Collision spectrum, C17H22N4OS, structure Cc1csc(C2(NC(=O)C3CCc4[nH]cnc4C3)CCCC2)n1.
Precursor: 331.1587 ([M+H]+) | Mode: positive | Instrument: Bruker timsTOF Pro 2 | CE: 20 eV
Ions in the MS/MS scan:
```
(331.1593,100) (C17H23N4OS+)
(166.0689,86) (C9H12NS+)
(166.0979,77) (C8H12N3O+)
(121.0761,5) (C7H9N2+)
(168.0654,4)
```
CCS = 179.0
